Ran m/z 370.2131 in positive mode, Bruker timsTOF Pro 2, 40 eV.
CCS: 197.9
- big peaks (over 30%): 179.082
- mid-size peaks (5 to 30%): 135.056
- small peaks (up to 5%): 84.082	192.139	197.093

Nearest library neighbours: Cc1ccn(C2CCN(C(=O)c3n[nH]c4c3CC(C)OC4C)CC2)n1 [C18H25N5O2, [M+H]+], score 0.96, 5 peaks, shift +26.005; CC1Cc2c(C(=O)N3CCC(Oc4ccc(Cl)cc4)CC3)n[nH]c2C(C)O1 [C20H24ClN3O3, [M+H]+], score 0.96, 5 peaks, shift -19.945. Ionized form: [M+H]+. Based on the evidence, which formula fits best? C21H27N3O3. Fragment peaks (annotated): 179.082 C9H11N2O2+, 135.056 C7H7N2O+, 84.082 C5H10N+. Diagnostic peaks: 84.082 = tetrahydropyridinium (piperidine type). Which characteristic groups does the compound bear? amide; benzene ring; piperidine; pyrazole. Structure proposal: C1CN(C(=O)c2n[nH]c3c2CC(C)OC3C)CCC1Oc1ccc(C)cc1.
